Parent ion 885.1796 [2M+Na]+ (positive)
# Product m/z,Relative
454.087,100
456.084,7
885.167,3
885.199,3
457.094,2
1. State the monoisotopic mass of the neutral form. 431.0973
2. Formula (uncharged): C20H21N3O4S2
3. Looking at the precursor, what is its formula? C40H42N6NaO8S4+
4. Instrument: Bruker timsTOF Pro 2
5. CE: 20 eV
6. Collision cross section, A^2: 278.8
